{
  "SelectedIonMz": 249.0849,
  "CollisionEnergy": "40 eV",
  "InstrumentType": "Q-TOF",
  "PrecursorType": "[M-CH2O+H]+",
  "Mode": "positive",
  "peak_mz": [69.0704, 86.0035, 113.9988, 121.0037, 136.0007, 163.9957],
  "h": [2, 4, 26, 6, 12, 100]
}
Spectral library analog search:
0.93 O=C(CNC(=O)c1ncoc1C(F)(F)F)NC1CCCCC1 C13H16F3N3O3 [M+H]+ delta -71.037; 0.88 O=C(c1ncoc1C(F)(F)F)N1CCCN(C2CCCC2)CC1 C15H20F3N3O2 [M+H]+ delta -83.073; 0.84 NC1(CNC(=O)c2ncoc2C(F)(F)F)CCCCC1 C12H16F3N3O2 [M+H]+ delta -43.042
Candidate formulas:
C11H13F3N2O3 (+1.3 ppm), C7H12F2N8S (+2.9 ppm), C9H13ClF2N6 (+8.5 ppm), C13H20ClFOS (-9.2 ppm); 33 CHNOPSFCl formulas within 10 ppm
Deduce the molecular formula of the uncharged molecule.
C11H13F3N2O3
Major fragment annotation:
163.9957 C5HF3NO2+; 136.0007 C4HF3NO+; 121.0037 C5HN2O2+
Translate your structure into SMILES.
O=C(NCC1(CCO)CC1)c1ncoc1C(F)(F)F
Proper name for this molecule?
N-{[1-(2-hydroxyethyl)cyclopropyl]methyl}-5-(trifluoromethyl)-1,3-oxazole-4-carboxamide
